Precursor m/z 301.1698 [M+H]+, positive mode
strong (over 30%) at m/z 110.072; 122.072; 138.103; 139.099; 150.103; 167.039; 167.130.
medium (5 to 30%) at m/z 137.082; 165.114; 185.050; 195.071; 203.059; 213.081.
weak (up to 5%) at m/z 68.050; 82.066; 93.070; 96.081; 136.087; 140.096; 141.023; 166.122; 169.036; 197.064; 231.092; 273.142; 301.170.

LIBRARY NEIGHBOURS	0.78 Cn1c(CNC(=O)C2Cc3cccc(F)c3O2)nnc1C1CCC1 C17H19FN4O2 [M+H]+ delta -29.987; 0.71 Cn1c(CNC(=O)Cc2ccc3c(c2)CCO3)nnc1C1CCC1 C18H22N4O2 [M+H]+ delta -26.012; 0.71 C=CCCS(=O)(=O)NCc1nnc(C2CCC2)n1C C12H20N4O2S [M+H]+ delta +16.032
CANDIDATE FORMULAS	C21H20N2 (-0.4 ppm), C13H24N4O2S (+1.8 ppm), C8H25ClN8S (+4.6 ppm), C20H25Cl (-6.5 ppm), C9H24N4O7 (-6.6 ppm); 21 CHNOPSFCl formulas within 10 ppm
FORMULA	C13H24N4O2S
GROUPS	sulfonamide
SMILES	CCC(CC)S(=O)(=O)NCc1nnc(C2CCC2)n1C
NAME	N-[(5-cyclobutyl-4-methyl-4H-1,2,4-triazol-3-yl)methyl]pentane-3-sulfonamide
INSTRUMENT	Bruker timsTOF Pro 2
COLLISION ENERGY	40 eV
CCS	172.4
